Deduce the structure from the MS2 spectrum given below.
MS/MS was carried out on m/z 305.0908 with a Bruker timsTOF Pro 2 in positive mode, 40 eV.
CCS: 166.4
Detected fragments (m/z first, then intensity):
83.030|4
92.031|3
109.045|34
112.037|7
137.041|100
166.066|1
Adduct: [M+H]+
Formula: C13H12F4N2O2
Smiles: c1(F)cc(C)cc(C(=O)N2CC(=O)N(CC(F)(F)F)C2)c1
